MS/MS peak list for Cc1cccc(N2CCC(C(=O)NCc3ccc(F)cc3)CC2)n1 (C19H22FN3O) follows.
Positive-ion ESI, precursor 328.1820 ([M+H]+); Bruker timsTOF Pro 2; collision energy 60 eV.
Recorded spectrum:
strong (>30%): 109.0452 121.0764 92.0501
medium (5-30%): 147.0926 83.0296 173.1080 133.0762 159.0926
weak (<5%): 146.0840 175.1235 108.0687 185.1075 145.0770 135.0920 94.0649 109.0767
